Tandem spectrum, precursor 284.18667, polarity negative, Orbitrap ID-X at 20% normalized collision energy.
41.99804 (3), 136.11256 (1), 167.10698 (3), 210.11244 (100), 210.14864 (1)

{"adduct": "[M-H]-", "formula": "C15H27NO4", "precursor_ion": "C15H26NO4-", "smiles": "CC(C)(C)OC(=O)NC(CCC1CCCCC1)C(=O)O"}
